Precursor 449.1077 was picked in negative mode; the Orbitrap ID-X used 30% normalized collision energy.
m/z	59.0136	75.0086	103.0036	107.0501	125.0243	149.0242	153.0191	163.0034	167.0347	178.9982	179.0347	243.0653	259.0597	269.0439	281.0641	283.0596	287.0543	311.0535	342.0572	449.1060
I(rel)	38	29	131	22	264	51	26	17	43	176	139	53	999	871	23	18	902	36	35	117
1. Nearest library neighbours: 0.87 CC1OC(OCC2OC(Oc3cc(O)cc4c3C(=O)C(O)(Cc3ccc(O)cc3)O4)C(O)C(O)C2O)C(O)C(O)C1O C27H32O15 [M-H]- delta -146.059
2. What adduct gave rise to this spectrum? [M-H]-
3. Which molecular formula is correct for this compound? C21H22O11
4. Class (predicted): Phenylpropanoids and polyketides > Flavonoids > Flavonoid glycosides
5. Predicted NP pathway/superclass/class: Shikimates and Phenylpropanoids / Flavonoids / Aurones
6. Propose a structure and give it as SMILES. O=C1c2c(OC3OC(CO)C(O)C(O)C3O)cc(O)cc2OC1(O)Cc1ccc(O)cc1
7. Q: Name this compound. Hovetrichoside C
8. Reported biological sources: Hovenia trichocarpa
